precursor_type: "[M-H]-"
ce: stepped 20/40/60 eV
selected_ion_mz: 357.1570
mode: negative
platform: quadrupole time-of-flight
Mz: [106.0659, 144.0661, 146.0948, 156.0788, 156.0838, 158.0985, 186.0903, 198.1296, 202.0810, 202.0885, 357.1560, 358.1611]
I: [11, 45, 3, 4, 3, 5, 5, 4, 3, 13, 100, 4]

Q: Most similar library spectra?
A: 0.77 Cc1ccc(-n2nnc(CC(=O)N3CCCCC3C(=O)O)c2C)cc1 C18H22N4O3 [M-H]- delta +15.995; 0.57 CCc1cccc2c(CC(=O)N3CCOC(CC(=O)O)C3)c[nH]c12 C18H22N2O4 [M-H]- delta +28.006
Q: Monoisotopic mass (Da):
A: 358.1641
Q: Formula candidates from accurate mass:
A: C18H22N4O4 (+0.5 ppm), C11H22N10O2S (-1.4 ppm), C18H22F4N2O (-7.1 ppm), C14H28ClFN2O5 (-7.8 ppm), C21H24ClFN2 (+8.6 ppm); 66 CHNOPSFCl formulas within 10 ppm
Q: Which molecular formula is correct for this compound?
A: C18H22N4O4
Q: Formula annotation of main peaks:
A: 144.0661 C6H10NO3-
Q: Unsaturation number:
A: 10
Q: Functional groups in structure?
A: carboxylic acid, amide, benzene ring, morpholine
Q: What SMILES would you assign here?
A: Cc1ccc(-n2nnc(CC(=O)N3CCOC(CC(=O)O)C3)c2C)cc1
